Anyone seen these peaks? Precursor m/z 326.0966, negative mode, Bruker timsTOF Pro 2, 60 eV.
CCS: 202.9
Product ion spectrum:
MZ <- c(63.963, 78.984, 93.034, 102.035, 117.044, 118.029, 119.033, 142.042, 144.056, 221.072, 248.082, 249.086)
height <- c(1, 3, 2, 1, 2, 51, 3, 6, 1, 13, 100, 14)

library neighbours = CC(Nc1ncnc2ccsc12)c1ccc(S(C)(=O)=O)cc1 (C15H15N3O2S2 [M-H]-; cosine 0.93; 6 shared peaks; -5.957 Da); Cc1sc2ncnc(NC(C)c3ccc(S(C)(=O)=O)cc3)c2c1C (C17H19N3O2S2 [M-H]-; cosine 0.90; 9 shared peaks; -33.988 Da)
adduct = [M-H]-
candidate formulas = C17H17N3O2S (-0.8 ppm), C12H20F3N3S2 (-3.7 ppm), C11H22ClN3O4S (+5.9 ppm), C19H15F2NO2 (-9.8 ppm); 58 CHNOPSFCl formulas within 10 ppm
formula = C17H17N3O2S
fragments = 142.042 C8H4N3-
name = N-[1-(4-methanesulfonylphenyl)ethyl]quinazolin-4-amine
smiles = CC(Nc1ncnc2ccccc12)c1ccc(S(C)(=O)=O)cc1
